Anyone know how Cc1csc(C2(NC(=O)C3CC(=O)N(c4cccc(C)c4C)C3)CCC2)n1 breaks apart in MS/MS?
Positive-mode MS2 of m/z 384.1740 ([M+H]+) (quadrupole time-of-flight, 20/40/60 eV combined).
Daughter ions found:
112.022 | 4 = C5H6NS+ / 119.073 | 2 = C8H9N+ / 134.097 | 16 = C9H12N+ / 137.030 | 39 = C7H7NS+ / 141.049 | 3 = C6H9N2S+ / 150.038 | 3 = C8H8NS+ / 152.053 | 100 = C8H10NS+ / 233.129 | 5 = C13H17N2O2+ / 251.085 | 3 / 384.175 | 48 = C21H26N3O2S+
Ion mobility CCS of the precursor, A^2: 184.8
